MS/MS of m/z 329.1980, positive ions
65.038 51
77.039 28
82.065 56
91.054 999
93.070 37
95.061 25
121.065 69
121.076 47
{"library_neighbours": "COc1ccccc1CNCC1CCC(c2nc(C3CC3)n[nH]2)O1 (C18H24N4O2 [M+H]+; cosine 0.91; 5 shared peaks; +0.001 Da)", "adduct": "[M+H]+", "formula": "C18H24N4O2", "diagnostic_ions": "91.054 = benzyl/tropylium; 77.039 = phenyl", "groups": "amide; methoxy; tertiary amine; benzene ring; pyrazole", "smiles": "COc1ccccc1CNC(=O)C(C)N1CC(n2cc(C)cn2)C1", "instrument": "Bruker timsTOF Pro 2", "collision_energy": "60 eV", "ccs": "184.8"}
